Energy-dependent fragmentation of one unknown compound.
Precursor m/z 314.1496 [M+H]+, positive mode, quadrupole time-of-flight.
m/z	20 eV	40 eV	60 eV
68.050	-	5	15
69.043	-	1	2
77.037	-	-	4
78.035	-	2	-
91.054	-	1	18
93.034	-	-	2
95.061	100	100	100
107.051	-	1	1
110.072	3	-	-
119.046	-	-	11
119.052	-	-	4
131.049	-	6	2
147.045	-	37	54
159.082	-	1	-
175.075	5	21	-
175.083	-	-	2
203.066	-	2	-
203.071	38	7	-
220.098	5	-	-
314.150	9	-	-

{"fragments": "203.071 C12H11O3+, 175.075 C11H11O2+, 147.045 C9H7O2+, 95.061 C5H7N2+, 91.054 C7H7+, 68.050 C4H6N+", "formula": "C17H19N3O3", "smiles": "CCOc1ccc2c(c1)C=C(C(=O)NC(C)c1cn[nH]c1)CO2"}
